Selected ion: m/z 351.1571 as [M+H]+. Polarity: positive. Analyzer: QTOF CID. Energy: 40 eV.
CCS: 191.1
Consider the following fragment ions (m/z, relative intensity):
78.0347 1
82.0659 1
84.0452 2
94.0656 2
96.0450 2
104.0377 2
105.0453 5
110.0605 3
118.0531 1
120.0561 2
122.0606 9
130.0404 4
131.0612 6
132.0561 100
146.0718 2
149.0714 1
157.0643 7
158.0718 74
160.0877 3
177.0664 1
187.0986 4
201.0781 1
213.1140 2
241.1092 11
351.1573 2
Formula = C18H18N6O2
Groups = lactam; aniline nitrogen; nitrile; pyridine
Smiles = N#Cc1cnccc1N1CC(N2CC(c3nc(C4CC4)no3)CC2=O)C1
